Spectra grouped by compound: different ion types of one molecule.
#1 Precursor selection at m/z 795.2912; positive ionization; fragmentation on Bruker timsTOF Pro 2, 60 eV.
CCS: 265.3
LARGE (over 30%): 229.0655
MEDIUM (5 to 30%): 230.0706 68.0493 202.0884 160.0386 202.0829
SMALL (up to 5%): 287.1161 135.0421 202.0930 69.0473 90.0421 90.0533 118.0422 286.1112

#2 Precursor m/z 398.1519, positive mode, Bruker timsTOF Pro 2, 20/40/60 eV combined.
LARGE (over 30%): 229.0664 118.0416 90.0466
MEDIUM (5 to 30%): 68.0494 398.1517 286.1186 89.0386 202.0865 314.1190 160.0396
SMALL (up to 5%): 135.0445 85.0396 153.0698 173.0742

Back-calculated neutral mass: 397.1420 from 795.2912 as [2M+H]+, 397.1446 from 398.1519 as [M+H]+.
Molecular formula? C21H20FN3O4
Which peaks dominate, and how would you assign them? from the [2M+H]+ precursor, 229.0655 C14H10FO2+; 160.0386 C9H6NO2+; 68.0493 C4H6N+
Molecular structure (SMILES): Cc1nnc(C2CC(O)CN2C(=O)c2cccc(COc3cccc(F)c3)c2)o1
